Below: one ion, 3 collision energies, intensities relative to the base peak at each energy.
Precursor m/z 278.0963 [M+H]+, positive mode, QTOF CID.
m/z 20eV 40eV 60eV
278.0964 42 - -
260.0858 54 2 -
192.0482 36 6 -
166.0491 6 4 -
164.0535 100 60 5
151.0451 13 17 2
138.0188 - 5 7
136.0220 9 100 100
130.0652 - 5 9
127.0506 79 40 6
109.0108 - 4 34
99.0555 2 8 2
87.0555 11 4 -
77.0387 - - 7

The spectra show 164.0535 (C9H10NS+) as the strongest signal at low energy, with 136.0220 (C7H6NS+) taking its place at high energy.
What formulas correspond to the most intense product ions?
260.0858 C13H14N3OS+, 192.0482 C10H10NOS+, 164.0535 C9H10NS+, 151.0451 C8H9NS+, 136.0220 C7H6NS+, 127.0506 C5H7N2O2+, 109.0108 C6H5S+, 87.0555 C3H7N2O+
Q: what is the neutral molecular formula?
C13H15N3O2S
Q: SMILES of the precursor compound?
O=C(CN1CCSc2ccccc21)N1CCNC1=O
